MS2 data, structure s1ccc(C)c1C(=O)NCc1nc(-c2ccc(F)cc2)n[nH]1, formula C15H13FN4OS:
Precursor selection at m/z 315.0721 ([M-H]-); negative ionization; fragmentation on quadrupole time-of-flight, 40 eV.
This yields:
162.0470 100 C8H5FN3-; 97.0124 47; 140.0172 30 C6H6NOS-; 189.0577 17 C9H6FN4-; 192.0566 10; 217.0501 7; 217.0549 7; 192.0629 7; 315.0742 2 C15H12FN4OS-.
Ion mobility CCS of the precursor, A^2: 176.7
